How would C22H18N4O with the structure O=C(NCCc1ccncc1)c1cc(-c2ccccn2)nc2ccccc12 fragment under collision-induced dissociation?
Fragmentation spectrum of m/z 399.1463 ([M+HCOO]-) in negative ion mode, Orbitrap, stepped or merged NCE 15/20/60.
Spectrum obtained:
353.1387[1.00]
205.0762[0.39] C14H9N2-
92.0499[0.26] C6H6N-
204.0685[0.15]
44.9976[0.07]
41.9979[0.06] CNO-
223.0867[0.04]
